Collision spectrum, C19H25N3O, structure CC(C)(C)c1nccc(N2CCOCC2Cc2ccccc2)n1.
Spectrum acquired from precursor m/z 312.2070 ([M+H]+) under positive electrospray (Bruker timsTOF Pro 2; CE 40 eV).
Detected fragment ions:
[312.2076, 999] [191.1422, 953] [190.1349, 303] [178.1346, 260]
[176.1189, 103] [164.1316, 138] [117.0710, 109]
